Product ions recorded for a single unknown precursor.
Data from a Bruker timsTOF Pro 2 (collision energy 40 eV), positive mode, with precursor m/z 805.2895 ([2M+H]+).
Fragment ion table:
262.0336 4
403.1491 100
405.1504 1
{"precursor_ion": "C42H47F2N4O6S2+", "formula": "C21H23FN2O3S", "smiles": "Cc1cc(NC(=O)c2cccc(F)c2)sc1C(=O)N1CC(C2CCOCC2)C1"}
